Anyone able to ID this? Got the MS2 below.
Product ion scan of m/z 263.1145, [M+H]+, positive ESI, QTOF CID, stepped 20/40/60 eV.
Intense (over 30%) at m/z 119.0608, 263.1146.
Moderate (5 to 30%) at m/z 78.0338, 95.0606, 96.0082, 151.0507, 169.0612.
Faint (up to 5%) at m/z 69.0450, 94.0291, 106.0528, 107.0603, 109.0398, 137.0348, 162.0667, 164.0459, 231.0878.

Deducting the [M+H]+ adduct from the precursor gives 263.1145 - 1.0073 = 262.1072 Da.
The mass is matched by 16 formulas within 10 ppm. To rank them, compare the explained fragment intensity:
C12H14N4O3 +2.4 ppm, 100%
C10H16F2N4S +3.2 ppm, 72%
C10H11FN8 -7.0 ppm, 63%
C12H14F4N2 -8.0 ppm, 63%
Peak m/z 96.0082 is consistent with C4H2NO2+, a subformula of C12H14N4O3 but not of C10H16F2N4S.
The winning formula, C12H14N4O3, shows a +2.4 ppm deviation and RDBE 8.
Explaining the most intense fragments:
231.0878 C11H11N4O2+, loss of methanol (CH4O)
169.0612 C7H9N2O3+, loss of C5H6N2
151.0507 C7H7N2O2+, loss of C5H8N2O
119.0608 C7H7N2+, loss of C5H8N2O3
96.0082 C4H2NO2+, loss of C8H13N3O
95.0606 C5H7N2+, loss of C7H8N2O3
78.0338 C5H4N+, loss of C7H11N3O3
Annotated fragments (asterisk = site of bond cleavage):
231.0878 *C1CC(c2ncc[nH]2)N(C(=O)c2ccon2)C1
169.0612 *C(CN(*)C(=O)c1ccon1)OC
96.0082 *C(=O)c1ccon1
95.0606 *CC(*)c1ncc[nH]1
Candidate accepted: COC1CC(c2ncc[nH]2)N(C(=O)c2ccon2)C1, C12H14N4O3.
